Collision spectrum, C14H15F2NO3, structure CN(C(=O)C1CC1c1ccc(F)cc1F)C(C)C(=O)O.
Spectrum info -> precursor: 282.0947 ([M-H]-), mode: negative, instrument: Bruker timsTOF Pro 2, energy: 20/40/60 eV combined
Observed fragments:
 Product m/z    intensity   assignment
     282.095          602 C14H14F2NO3-
     218.099          999   C13H13FNO-
     190.103          107    C12H13FN-
     190.068           52    C11H9FNO-
     179.031           36    C10H5F2O-
     159.061           28
     146.054           47      C10H7F-
     133.046          267       C9H6F-
     132.038          183       C9H5F-
     113.039           37        C9H5-
     113.021           37      C6H3F2-
      93.014           63       C6H2F-
Ion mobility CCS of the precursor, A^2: 163.0
